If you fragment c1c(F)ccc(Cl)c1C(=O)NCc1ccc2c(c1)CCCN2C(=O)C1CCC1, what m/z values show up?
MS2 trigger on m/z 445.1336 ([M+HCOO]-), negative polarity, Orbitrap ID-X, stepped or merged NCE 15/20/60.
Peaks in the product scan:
399.1281:100[C22H21ClFN2O2-] 44.9977:40 269.1290:11[C16H17N2O2-] 128.9908:5[C6H3ClF-]
